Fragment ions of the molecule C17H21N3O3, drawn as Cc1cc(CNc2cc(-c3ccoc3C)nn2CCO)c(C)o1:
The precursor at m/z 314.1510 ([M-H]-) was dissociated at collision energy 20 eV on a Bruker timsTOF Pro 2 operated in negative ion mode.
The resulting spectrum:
161.070 : 2 <C9H9N2O->
176.083 : 26 <C9H10N3O->
188.083 : 100 <C10H10N3O->
206.093 : 47 <C10H12N3O2->
206.097 : 6
314.151 : 6 <C17H20N3O3->
CCS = 184.1
